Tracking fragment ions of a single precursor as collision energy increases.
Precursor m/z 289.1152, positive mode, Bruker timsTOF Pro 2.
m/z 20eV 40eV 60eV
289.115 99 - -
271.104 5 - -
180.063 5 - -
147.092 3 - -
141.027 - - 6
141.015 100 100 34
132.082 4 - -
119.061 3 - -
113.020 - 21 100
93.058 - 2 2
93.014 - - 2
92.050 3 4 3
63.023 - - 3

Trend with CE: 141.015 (C7H3F2O+) dominant early, 113.020 (C6H3F2+) dominant late.
Q: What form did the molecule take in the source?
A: [M+H]+
Q: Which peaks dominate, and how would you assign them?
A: 141.015 C7H3F2O+, 113.020 C6H3F2+
Q: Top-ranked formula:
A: C16H14F2N2O
Q: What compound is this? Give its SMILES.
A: O=C(c1cc(F)ccc1F)N(Cc1ccccn1)C1CC1
